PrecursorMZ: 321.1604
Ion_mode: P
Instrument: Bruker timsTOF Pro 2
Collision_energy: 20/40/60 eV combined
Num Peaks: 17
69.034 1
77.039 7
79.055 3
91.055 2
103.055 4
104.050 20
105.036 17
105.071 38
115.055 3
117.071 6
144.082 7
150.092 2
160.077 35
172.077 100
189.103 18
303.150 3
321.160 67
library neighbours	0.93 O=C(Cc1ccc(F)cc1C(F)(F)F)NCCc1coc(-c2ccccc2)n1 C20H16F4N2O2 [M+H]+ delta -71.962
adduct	[M+H]+
candidate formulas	C20H20N2O2 (+2.0 ppm), C9H23ClF2N6O2 (-2.5 ppm), C15H26FO4P (-6.7 ppm); 34 CHNOPSFCl formulas within 10 ppm
formula	C20H20N2O2
rdbe	12
groups	amide, benzene ring
name	2-(2-methylphenyl)-N-[2-(2-phenyl-1,3-oxazol-4-yl)ethyl]acetamide
smiles	Cc1ccccc1CC(=O)NCCc1coc(-c2ccccc2)n1
